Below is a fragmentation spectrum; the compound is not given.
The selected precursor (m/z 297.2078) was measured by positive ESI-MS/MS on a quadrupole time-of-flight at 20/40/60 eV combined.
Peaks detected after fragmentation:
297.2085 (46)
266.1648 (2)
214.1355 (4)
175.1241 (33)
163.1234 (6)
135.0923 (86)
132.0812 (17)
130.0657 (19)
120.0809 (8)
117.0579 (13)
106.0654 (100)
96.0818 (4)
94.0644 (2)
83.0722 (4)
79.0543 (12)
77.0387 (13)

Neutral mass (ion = [M+H]+): 297.2078 - 1.0073 = 296.2005 Da.
Entry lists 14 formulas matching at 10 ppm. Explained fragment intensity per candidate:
C18H24N4 +1.4 ppm, 98%
C15H25FN4O -2.4 ppm, 91%
C17H29ClN2 -4.7 ppm, 72%
C15H28N4S -9.9 ppm, 90%
Most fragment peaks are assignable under C18H24N4, so it is kept (+1.4 ppm, RDBE 9).
Sub-formulas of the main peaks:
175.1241 C11H15N2+, loss of C7H10N2
135.0923 C8H11N2+, loss of C10H14N2
132.0812 C9H10N+, loss of C9H15N3
130.0657 C9H8N+, loss of C9H17N3
117.0579 C8H7N+, loss of C10H18N3
106.0654 C7H8N+, loss of C11H17N3
77.0387 C6H5+, loss of C12H20N4
Substructures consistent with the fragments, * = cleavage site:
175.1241 *CC1CCN(C)C1c1cccnc1
135.0923 *CNCc1ccc(C)cn1
106.0654 *Cc1ccc(C)cn1
We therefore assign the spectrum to C1CC(CNCc2ccc(C)cn2)C(c2cccnc2)N1C, a compound of formula C18H24N4.
